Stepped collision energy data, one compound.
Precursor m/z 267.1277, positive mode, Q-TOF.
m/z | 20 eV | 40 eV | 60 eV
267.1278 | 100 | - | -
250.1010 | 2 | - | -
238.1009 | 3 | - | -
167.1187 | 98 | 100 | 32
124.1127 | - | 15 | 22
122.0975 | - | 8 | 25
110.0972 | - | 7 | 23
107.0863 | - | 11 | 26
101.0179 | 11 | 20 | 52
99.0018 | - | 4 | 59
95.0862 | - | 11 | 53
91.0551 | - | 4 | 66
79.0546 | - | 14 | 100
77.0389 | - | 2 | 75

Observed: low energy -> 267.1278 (C12H19N4OS+) base peak; high energy -> 79.0546 (C6H7+) base peak.
Anyone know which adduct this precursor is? [M+H]+
Write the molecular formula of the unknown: C12H18N4OS
Resolved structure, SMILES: Cc1nnc(C(=O)NCC23CCCC2NCC3)s1
